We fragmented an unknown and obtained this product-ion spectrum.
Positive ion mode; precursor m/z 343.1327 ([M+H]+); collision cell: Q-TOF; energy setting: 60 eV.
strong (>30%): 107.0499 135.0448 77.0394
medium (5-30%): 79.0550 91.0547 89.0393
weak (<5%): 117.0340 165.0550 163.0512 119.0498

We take [M+H]+, so the intact neutral weighs 343.1327 - 1.0073 = 342.1254 Da.
Of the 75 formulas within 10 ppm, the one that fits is C15H22N2O5S (+1.4 ppm, RDBE 6).
Main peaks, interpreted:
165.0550 C9H9O3+, loss of C6H14N2O2S
135.0448 C8H7O2+, loss of C7H16N2O3S; methylenedioxybenzyl or methoxybenzoyl
117.0340 C8H5O+, loss of C7H18N2O4S
107.0499 C7H7O+, loss of C8H16N2O4S
91.0547 C7H7+, loss of C8H16N2O5S; benzyl/tropylium
89.0393 C7H5+, loss of C8H18N2O5S
79.0550 C6H7+, loss of C9H16N2O5S
77.0394 C6H5+, loss of C9H18N2O5S; phenyl
Substructure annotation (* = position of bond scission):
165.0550 *Cc1cc(C(=O)O)ccc1OC
117.0340 *Cc1cc(*)ccc1OC
107.0499 *c1ccc(OC)c(*)c1
Pretty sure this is 3-{[3-(ethylsulfamoyl)pyrrolidin-1-yl]methyl}-4-methoxybenzoic acid, C15H22N2O5S, SMILES C(=O)(O)c1ccc(OC)c(CN2CCC(S(=O)(=O)NCC)C2)c1.
